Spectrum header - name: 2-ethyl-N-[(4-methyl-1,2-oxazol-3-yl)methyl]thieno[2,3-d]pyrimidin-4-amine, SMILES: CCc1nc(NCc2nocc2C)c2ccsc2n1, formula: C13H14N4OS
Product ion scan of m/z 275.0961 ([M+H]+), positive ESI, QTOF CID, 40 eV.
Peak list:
Abundant (> 30 %):
192.0599 [C9H10N3S+],164.0411 [C8H8N2S+],163.0332 [C8H7N2S+]
Less abundant (5–30 %):
219.0703 [C10H11N4S+],180.0598 [C8H10N3S+],138.0252,137.0174 [C6H5N2S+],135.0018 [C6H3N2S+],110.0065
Low abundance (≤ 5 %):
275.0971 [C13H15N4OS+],124.0095,96.0451 [C5H6NO+]
CCS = 164.3
